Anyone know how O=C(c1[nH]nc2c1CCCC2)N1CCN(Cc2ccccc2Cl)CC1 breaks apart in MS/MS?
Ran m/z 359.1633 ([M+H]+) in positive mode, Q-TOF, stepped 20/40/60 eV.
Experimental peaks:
strong (>30%): 125.016 149.072 359.164
medium (5-30%): 192.114 211.101 218.130 316.122
weak (<5%): 89.039 148.088 233.141
